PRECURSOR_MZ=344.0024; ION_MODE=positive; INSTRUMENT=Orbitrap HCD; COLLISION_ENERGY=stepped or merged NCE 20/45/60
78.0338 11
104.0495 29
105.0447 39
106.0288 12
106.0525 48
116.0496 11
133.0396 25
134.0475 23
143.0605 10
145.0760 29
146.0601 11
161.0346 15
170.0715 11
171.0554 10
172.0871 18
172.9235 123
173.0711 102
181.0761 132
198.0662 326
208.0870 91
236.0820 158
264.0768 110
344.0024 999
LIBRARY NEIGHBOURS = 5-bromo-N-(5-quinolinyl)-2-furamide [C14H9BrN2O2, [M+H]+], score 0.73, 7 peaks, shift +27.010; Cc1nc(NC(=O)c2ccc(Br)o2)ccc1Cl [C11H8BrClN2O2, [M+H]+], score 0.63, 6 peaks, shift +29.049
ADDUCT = [M+H]+
FORMULA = C15H10BrN3O2
FRAGMENTS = 264.0768 C15H10N3O2+; 236.0820 C14H10N3O+; 198.0662 C11H8N3O+; 172.9235 C5H2BrO2+
SMILES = n1cc(NC(=O)c2ccc(Br)o2)cnc1-c1ccccc1
